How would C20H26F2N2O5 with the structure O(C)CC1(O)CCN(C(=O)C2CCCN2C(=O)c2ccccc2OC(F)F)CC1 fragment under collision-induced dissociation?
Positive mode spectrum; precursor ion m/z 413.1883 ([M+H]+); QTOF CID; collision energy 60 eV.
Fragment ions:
mass/charge | abundance % | annotation
:--- | :--- | :---
95.0296 | 16.4 | C6H4F+
121.0294 | 5.3 | 
123.0247 | 57.1 | 
143.0319 | 3.7 | C7H5F2O+
171.0261 | 100.0 | C8H5F2O2+
Ion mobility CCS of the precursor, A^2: 193.2
